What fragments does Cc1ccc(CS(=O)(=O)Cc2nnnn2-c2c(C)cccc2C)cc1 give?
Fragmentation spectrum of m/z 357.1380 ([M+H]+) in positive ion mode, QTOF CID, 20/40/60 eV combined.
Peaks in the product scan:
  Peak m/z       Int. annotation
    77.039          8      C6H5+
    79.054          8      C6H7+
   103.054          6      C8H7+
   105.070        100      C8H9+
   145.076          4
   159.092          6
   160.100          7
   265.171          5
   292.168          3
CCS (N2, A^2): 176.1
